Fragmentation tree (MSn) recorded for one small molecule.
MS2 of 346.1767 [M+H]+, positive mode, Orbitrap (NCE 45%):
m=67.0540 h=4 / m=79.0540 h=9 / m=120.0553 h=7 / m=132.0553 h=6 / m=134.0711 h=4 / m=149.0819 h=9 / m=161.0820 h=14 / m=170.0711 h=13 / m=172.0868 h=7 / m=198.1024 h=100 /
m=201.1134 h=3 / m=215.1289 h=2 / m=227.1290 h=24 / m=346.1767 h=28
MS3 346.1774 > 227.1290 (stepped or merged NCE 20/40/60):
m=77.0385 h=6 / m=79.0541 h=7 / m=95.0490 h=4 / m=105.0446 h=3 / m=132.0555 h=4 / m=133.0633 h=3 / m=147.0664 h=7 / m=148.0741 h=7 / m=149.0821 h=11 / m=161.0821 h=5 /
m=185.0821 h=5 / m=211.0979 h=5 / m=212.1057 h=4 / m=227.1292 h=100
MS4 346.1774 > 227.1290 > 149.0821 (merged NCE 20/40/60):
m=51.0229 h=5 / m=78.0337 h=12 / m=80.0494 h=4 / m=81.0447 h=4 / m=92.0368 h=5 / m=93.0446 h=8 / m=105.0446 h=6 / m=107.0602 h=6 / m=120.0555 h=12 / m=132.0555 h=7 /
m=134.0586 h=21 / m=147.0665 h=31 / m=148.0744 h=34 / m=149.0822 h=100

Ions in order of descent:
C19H20N7+ -(C6H5N3)-> C13H15N4+ -(C6H6)-> C7H9N4+
1. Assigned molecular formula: C19H19N7
2. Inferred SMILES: Cn1c(N2CCC3CN(c4ccc(C#N)cn4)CC32)nc2cccnc21
3. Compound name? 6-(1-{3-methyl-3H-imidazo[4,5-b]pyridin-2-yl}-octahydropyrrolo[2,3-c]pyrrol-5-yl)pyridine-3-carbonitrile
